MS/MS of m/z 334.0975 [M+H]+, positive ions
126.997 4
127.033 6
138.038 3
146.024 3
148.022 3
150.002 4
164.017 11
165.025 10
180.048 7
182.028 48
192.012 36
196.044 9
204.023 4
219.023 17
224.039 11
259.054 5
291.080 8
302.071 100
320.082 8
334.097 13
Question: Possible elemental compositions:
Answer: C14H15N5O3S (+2.0 ppm), C13H17ClFN3O4 (+3.2 ppm), C11H13F2N5O5 (+5.2 ppm), C9H13F2N9OS (-8.9 ppm), C10H17F2NO9 (+9.3 ppm); 75 CHNOPSFCl formulas within 10 ppm
Question: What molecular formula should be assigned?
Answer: C14H15N5O3S
Question: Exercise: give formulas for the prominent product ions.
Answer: 320.082 C13H14N5O3S+, 302.071 C13H12N5O2S+, 224.039 C10H10NO3S+, 196.044 C9H10NO2S+, 192.012 C9H6NO2S+, 182.028 C8H8NO2S+, 165.025 C6H5N4S+, 164.017 C8H6NOS+
Question: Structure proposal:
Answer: c1(SCC(=O)Nc2cccc(C(=O)OC)c2)nnnn1C1CC1
Question: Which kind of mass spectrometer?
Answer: Bruker timsTOF Pro 2
Question: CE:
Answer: 20 eV
Question: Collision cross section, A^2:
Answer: 179.2
